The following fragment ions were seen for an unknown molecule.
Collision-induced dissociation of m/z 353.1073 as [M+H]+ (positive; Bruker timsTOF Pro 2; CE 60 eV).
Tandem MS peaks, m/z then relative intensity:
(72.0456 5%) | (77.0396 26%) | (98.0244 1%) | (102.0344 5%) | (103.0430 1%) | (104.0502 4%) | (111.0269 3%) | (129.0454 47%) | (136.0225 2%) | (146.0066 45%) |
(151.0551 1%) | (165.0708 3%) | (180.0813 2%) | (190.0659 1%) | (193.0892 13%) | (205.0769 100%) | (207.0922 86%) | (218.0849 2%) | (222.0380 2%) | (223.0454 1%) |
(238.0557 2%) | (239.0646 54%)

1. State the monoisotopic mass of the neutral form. 352.0994
2. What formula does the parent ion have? C18H17N4O2S+
3. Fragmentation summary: 239.0646 C14H11N2S+, 207.0922 C14H11N2+, 205.0769 C14H9N2+
4. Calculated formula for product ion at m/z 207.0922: C14H11N2+
5. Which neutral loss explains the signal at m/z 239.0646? C4H6N2O2
6. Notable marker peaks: 77.0396 = phenyl
7. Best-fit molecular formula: C18H16N4O2S
8. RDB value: 13
9. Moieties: amide; urea; thioether; benzene ring
10. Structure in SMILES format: NC(=O)NC(=O)CCSc1nnc(-c2ccccc2)c2ccccc12
